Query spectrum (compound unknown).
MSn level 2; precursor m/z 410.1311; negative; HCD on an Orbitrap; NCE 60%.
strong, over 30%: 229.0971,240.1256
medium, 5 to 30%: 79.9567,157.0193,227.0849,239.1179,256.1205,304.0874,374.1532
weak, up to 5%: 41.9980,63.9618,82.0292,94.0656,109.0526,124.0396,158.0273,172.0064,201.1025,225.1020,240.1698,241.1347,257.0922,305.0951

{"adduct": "[M+Cl]-", "diagnostic_ions": "41.9980 = cyanate", "formula": "C19H25N3O3S", "smiles": "Cc1cccc(NC(=O)c2[nH]c(C)c(S(=O)(=O)N3CCCC3)c2C)c1C", "name": "N-(2,3-DIMETHYLPHENYL)-3,5-DIMETHYL-4-(PYRROLIDINE-1-SULFONYL)-1H-PYRROLE-2-CARBOXAMIDE"}
